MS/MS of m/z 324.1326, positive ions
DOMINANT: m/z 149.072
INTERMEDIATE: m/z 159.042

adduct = [M+H]+
formula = C16H16F3N3O
groups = amide; benzene ring; pyrazole; trifluoromethyl
smiles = O=C(NCc1ccc(C(F)(F)F)cc1)c1[nH]nc2c1CCCC2
instrument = Bruker timsTOF Pro 2
collision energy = 40 eV
ccs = 176.3
